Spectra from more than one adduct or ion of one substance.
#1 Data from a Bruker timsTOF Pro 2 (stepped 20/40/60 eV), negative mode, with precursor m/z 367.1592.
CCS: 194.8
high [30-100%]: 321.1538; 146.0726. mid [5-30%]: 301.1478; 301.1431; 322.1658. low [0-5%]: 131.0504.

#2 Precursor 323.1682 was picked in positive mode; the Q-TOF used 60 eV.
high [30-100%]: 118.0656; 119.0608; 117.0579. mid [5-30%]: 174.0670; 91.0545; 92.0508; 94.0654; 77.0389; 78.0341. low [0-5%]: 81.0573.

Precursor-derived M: 322.1610 from 367.1592 as [M+HCOO]-; 322.1609 from 323.1682 as [M+H]+.
Question: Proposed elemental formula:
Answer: C16H20F2N4O
Question: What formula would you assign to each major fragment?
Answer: from the [M+HCOO]- precursor, 321.1538 C16H19F2N4O-; 146.0726 C8H8N3-
Question: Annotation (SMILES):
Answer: C(F)(F)C1CCC(NC(=O)c2cc(-c3ccn(C)c3)[nH]n2)CC1
